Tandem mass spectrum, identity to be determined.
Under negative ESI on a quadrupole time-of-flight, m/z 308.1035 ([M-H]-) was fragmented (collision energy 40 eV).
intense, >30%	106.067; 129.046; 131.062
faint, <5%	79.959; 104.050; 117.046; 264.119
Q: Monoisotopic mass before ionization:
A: 309.1113
Q: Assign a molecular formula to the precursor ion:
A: C17H14N3O3-
Q: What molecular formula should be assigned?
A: C17H15N3O3
Q: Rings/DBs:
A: 12
Q: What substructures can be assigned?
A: carboxylic acid, amide, benzene ring, pyridine
Q: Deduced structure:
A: c1ccc2c(CC(=O)Nc3ccc(C(=O)O)c(C)c3)c[nH]c2n1
